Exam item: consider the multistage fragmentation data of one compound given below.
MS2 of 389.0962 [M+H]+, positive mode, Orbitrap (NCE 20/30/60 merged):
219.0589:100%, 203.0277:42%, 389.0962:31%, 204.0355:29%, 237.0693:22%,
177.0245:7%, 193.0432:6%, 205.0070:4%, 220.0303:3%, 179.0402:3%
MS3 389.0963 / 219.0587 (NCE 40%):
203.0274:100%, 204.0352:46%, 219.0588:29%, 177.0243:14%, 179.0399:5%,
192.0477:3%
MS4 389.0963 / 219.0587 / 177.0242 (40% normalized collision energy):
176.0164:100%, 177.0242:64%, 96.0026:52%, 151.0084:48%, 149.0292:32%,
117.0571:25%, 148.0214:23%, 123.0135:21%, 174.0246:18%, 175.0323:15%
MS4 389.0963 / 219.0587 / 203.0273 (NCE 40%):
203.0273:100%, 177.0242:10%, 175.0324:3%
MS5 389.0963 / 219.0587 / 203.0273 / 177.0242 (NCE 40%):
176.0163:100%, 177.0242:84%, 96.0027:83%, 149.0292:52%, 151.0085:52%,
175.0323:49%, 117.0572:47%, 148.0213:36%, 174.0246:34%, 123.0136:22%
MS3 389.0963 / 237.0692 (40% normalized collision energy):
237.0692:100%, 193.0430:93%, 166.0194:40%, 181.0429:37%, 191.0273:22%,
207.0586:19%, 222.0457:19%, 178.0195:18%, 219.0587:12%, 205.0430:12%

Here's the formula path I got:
C19H18FN2O4S+, minus C8H7FO3 gives C11H11N2OS+, minus C2H4N gives C9H7NOS+
C19H18FN2O4S+, minus C8H7FO3 gives C11H11N2OS+, minus CH4 gives C10H7N2OS+, minus CN gives C9H7NOS+
C19H18FN2O4S+, minus C8H5FO2 gives C11H13N2O2S+
Formula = C19H17FN2O4S
Smiles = COc1cccc2sc(N3CC(OC(=O)COc4ccc(F)cc4)C3)nc12
